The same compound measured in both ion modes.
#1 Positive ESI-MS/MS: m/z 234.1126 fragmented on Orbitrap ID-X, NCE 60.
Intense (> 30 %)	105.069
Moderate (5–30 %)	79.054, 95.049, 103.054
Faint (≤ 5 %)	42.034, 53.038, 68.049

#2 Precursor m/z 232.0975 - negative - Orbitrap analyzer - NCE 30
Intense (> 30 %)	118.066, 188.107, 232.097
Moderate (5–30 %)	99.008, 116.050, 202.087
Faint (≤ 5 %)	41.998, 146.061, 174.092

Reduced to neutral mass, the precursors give 233.1053 from 234.1126 as [M+H]+, 233.1048 from 232.0975 as [M-H]-.
Formula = C13H15NO3
Fragments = from the [M-H]- precursor, 202.087 C12H12NO2-, 188.107 C12H14NO-, 118.066 C8H8N-, 116.050 C8H6N-, 99.008 C4H3O3-
Smiles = c1cc(C)ccc1CN1CC(C(=O)O)CC1=O
